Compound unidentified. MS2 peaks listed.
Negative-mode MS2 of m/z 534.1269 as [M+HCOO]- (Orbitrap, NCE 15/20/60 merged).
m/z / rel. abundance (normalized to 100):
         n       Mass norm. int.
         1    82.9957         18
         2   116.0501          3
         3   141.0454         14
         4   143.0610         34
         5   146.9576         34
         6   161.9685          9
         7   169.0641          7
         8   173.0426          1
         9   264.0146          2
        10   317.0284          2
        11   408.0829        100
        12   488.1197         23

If [M+HCOO]- is correct, the neutral compound is 534.1269 - 44.9982 = 489.1287 Da.
Of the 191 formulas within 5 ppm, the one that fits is C25H23N5O2S2 (-1.3 ppm, RDBE 17).
Can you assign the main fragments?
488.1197 C25H22N5O2S2-, loss of formic acid from the adduct (CH2O2)
161.9685 C4H4NO2S2-, loss of C22H20N4O2
146.9576 C4H3O2S2-, loss of C22H21N5O2
116.0501 C8H6N-, loss of C18H18N4O4S2
82.9957 C4H3S-, loss of C22H21N5O4S
Portions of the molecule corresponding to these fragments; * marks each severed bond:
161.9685 *N(*)S(=O)(=O)c1cccs1
146.9576 *S(=O)(=O)c1cccs1
116.0501 *Cc1cc(C#N)ccc1*
82.9957 *c1cccs1
What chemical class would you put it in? 1,4-benzodiazepines
Correct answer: N#Cc1ccc2c(c1)CN(S(=O)(=O)c1cccs1)C(Cc1ccccc1)CN2Cc1cnc[nH]1 with formula C25H23N5O2S2
